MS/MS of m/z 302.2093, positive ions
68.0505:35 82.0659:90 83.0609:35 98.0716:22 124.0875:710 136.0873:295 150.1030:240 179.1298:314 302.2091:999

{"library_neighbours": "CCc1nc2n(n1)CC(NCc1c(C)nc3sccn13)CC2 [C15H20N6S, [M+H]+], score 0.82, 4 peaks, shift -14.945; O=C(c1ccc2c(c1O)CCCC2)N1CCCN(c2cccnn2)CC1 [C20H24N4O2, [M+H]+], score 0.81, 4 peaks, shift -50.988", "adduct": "[M+H]+", "neutral_mass": "301.2015", "formula": "C15H23N7", "smiles": "CCc1nc2n(n1)CC(NCc1nnc(C3CC3)n1C)CC2", "instrument": "Bruker timsTOF Pro 2", "collision_energy": "stepped 20/40/60 eV", "ccs": "169.8"}
